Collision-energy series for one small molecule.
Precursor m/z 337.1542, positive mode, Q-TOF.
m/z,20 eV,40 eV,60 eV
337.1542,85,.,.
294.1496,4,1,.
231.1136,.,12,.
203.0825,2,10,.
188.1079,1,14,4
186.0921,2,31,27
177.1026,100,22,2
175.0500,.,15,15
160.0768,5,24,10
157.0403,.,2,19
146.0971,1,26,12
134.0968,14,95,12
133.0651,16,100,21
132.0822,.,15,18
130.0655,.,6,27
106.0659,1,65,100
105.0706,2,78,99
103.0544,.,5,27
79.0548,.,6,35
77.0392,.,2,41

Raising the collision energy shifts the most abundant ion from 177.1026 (C10H13N2O+) to 106.0659 (C7H8N+).
adduct: [M+H]+
fragments: 231.1136 C13H15N2O2+; 203.0825 C11H11N2O2+; 188.1079 C12H14NO+; 186.0921 C12H12NO+; 177.1026 C10H13N2O+; 175.0500 C9H7N2O2+; 160.0768 C10H10NO+; 157.0403 C9H5N2O+
formula: C20H20N2O3
smiles: c12c(C(N)=O)cccc1N(C(=O)C1COc3ccccc3C1)CCC2
